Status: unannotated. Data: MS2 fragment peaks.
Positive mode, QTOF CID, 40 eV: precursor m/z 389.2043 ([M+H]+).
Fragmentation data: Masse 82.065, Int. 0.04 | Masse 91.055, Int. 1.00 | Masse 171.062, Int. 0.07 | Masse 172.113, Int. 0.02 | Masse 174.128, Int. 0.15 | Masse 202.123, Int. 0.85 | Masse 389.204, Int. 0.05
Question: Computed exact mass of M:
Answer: 388.1962
Question: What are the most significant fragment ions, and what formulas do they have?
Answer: 174.128 C12H16N+; 171.062 C9H9F2O+; 91.055 C7H7+; 82.065 C5H8N+
Question: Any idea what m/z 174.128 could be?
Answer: C12H16N+
Question: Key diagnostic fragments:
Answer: 91.055 = benzyl/tropylium
Question: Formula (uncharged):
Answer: C22H26F2N2O2
Question: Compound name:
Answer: 1-benzyl-N-{2-[4-(difluoromethoxy)phenyl]ethyl}piperidine-4-carboxamide
Question: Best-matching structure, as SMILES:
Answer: O=C(NCCc1ccc(OC(F)F)cc1)C1CCN(Cc2ccccc2)CC1
